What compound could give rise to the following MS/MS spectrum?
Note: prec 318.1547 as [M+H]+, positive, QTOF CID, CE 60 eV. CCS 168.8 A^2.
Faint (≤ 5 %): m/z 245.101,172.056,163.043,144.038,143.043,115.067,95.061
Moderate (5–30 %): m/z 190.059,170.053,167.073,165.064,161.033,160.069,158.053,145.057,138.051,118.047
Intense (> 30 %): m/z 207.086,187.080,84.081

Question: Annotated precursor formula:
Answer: C13H19F3N5O+
Question: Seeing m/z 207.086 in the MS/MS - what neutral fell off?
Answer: C6H9NO
Question: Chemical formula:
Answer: C13H18F3N5O
Question: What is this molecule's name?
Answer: 3-{[4-(dimethylamino)-6-(trifluoromethyl)pyrimidin-2-yl]amino}azepan-2-one
Question: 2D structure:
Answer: CN(C)c1cc(C(F)(F)F)nc(NC2CCCCNC2=O)n1
